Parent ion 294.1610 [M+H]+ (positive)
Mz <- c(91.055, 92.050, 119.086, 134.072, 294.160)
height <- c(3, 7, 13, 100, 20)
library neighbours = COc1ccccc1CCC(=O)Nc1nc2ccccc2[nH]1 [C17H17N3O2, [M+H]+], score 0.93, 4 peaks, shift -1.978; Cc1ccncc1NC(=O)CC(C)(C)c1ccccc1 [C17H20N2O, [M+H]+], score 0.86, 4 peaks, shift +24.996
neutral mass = 293.1528
candidate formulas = C18H19N3O (+3.1 ppm), C10H23N5O3S (+5.3 ppm), C14H25ClFNO2 (-7.0 ppm); 15 CHNOPSFCl formulas within 10 ppm
formula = C18H19N3O
fragments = 134.072 C7H8N3+, 119.086 C9H11+, 91.055 C7H7+
groups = amide, benzene ring, imidazole
smiles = Cc1ccc(CCC(=O)Nc2nc3ccccc3[nH]2)c(C)c1
instrument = Bruker timsTOF Pro 2
collision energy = 20/40/60 eV combined
ccs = 167.8
